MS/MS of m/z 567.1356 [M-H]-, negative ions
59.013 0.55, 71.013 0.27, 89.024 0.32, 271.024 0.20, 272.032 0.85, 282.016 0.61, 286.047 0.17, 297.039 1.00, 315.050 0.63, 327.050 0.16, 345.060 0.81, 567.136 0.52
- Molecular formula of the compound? C25H28O15
- What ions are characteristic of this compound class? 59.013 = acetate or sugar cross-ring ion
- Give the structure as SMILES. COc1cc2c(=O)c3c(O)c(C4OC(CO)C(O)C(O)C4OC4OCC(O)(CO)C4O)c(O)cc3oc2cc1O
- Which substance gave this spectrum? Polygalaxanthone XI
- Anyone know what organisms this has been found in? Polygala tenuifolia
- Instrument: Orbitrap ID-X
- CE: stepped or merged NCE 20/45/60
